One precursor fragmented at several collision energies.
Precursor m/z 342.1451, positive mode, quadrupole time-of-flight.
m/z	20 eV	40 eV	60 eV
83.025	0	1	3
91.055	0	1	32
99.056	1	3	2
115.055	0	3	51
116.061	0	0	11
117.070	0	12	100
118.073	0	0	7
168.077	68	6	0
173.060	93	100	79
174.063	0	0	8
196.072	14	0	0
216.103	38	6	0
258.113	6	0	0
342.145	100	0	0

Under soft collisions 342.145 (C18H20N3O4+) leads; under hard collisions 117.070 (C9H9+) leads.
Which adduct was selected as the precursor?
[M+H]+
Composition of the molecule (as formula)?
C18H19N3O4
Any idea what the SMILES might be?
Cc1nnc(C2CN(C(=O)c3cc4cc(C)c(C)cc4o3)CCO2)o1
Q: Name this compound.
4-(5,6-dimethyl-1-benzofuran-2-carbonyl)-2-(5-methyl-1,3,4-oxadiazol-2-yl)morpholine
